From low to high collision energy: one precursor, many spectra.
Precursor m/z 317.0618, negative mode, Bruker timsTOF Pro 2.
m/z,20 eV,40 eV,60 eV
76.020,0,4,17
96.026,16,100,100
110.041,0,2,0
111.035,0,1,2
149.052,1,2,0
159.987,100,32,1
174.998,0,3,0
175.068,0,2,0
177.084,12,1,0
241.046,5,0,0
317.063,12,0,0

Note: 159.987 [C5H3FNO2S-] is the top peak at low CE, replaced by 96.026 [C5H3FN-] once the energy is high.
Which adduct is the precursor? [M-H]-
MS2 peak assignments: 159.987 C5H3FNO2S-; 96.026 C5H3FN-; 76.020 C5H2N-
Which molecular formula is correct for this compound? C12H15FN2O5S
What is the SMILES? COCC1(C(=O)O)CCCN1S(=O)(=O)c1cncc(F)c1
Compound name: 1-[(5-fluoropyridin-3-yl)sulfonyl]-2-(methoxymethyl)pyrrolidine-2-carboxylic acid
